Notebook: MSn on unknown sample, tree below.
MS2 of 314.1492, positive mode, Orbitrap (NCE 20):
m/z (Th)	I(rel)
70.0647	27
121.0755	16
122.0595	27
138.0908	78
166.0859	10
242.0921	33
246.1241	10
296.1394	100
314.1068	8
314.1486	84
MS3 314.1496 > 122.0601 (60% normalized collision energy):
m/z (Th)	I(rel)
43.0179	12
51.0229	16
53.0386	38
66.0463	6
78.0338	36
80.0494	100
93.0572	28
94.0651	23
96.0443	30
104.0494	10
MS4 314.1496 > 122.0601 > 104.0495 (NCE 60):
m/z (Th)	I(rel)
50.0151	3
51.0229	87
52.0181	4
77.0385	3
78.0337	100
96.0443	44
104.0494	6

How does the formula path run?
C17H20N3O3+ -(C10H12N2O2)-> C7H8NO+ -(H2O)-> C7H6N+
{"adduct": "[M+H]+", "formula": "C17H19N3O3", "smiles": "O=C(NCC(O)c1ccccn1)c1ccnc(OCC2CC2)c1"}
